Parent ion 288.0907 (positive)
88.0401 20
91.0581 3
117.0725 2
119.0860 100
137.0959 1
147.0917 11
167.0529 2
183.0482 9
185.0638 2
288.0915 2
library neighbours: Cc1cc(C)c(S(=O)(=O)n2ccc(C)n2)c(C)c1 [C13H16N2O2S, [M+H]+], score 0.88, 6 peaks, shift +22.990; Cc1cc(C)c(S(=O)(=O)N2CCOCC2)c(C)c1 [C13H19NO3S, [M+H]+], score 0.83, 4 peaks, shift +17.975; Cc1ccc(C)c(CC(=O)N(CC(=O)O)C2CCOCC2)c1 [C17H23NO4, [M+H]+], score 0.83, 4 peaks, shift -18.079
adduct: [M+H]+
neutral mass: 287.0827
formula: C12H17NO5S
fragments: 183.0482 C9H11O2S+, 119.0860 C9H11+, 88.0401 C3H6NO2+
name: (2R)-2-hydroxy-3-(2,4,6-trimethylbenzenesulfonamido)propanoic acid
smiles: Cc1cc(C)c(S(=O)(=O)NCC(O)C(=O)O)c(C)c1
instrument: Bruker timsTOF Pro 2
collision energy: 20 eV
ccs: 163.8
